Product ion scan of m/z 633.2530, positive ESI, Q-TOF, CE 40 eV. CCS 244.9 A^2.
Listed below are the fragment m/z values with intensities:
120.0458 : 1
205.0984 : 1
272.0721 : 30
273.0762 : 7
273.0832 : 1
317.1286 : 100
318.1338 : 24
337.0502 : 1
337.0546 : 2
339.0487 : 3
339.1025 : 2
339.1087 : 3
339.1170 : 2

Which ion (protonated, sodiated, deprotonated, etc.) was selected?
[2M+H]+
What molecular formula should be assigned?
C17H17FN2O3
Structure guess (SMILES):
CCNC(=O)c1cccc(NC(=O)COc2ccccc2F)c1
